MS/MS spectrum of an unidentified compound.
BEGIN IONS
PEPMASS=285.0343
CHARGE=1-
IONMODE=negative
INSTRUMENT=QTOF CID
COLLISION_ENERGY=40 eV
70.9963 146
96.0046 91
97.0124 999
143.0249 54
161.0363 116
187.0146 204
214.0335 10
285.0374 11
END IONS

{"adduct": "[M-H]-", "formula": "C14H10N2O3S", "smiles": "Cc1ccsc1C(=O)Nc1cccc2c1C(=O)NC2=O"}
